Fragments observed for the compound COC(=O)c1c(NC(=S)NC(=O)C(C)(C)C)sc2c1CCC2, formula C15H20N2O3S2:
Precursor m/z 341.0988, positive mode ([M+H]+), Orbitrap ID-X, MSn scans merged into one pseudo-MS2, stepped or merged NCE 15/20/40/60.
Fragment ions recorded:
mz,intensity
51.0229,12
53.0385,9
57.0698,100
77.0385,21
80.0493,7
95.0490,14
102.0912,11
104.0493,41
111.0262,9
138.0371,13
166.0320,94
198.0582,24
207.9885,16
225.0151,17
309.0725,81
341.0983,17
